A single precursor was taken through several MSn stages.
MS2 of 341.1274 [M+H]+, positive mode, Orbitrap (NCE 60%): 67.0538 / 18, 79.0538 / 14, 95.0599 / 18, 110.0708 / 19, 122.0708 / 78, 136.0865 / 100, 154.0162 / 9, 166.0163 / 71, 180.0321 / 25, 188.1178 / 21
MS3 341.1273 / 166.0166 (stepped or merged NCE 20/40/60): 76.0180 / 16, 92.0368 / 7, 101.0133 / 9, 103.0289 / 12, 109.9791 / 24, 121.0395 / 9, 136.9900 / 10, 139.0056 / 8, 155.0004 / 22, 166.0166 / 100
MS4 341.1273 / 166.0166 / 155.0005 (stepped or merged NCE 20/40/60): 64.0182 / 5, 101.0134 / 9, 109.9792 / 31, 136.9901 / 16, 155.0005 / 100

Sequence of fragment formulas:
C17H18ClN6+, minus C10H13N3 gives C7H5ClN3+
Formula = C17H17ClN6
Smiles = Cc1ccnc(N2CC3CN(c4ncc(C#N)cc4Cl)CC3C2)n1
